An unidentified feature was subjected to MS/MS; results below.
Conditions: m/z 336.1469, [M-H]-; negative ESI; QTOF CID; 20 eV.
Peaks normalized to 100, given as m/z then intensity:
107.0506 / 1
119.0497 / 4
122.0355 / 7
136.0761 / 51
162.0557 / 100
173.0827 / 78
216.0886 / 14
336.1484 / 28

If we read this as [M-H]-, the neutral should be 336.1469 + 1.0073 = 337.1542 Da.
Elemental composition C18H19N5O2 (+0.9 ppm, RDBE 12), picked from 38 formulas within 10 ppm.
Annotated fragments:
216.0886 C10H10N5O-, loss of C8H8O
173.0827 C9H9N4-, loss of C9H9NO2
162.0557 C9H8NO2-, loss of C9H10N4
136.0761 C8H10NO-, loss of C10H8N4O
122.0355 C5H4N3O-, loss of C13H14N2O
119.0497 C8H7O-, loss of C10H11N5O
Explained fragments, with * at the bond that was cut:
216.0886 *NC(=O)Nc1cc(C)nn1-c1ccccn1
173.0827 *Nc1cc(C)nn1-c1ccccn1
162.0557 *C(=O)NCCc1cccc(O)c1
136.0761 *NCCc1cccc(O)c1
Answer: C18H19N5O2, Cc1cc(NC(=O)NCCc2cccc(O)c2)n(-c2ccccn2)n1
